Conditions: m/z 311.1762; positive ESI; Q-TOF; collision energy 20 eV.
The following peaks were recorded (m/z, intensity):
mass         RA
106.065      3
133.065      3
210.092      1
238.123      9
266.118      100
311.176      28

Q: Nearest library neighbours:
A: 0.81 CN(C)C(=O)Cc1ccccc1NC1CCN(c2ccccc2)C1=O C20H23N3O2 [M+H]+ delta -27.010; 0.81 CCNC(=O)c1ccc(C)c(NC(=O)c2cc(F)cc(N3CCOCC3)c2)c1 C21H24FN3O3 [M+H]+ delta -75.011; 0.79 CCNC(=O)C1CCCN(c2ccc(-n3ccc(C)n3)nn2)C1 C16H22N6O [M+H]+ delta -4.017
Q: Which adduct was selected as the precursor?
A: [M+H]+
Q: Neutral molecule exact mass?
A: 310.1681
Q: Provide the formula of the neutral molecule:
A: C19H22N2O2
Q: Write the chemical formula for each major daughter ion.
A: 266.118 C17H16NO2+; 238.123 C16H16NO+
Q: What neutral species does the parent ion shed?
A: C2H7N (dimethylamine or ethylamine) to 266.118
Q: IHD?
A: 10
Q: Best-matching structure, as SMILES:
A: CCNCc1ccccc1NC(=O)C1CCOc2ccccc21
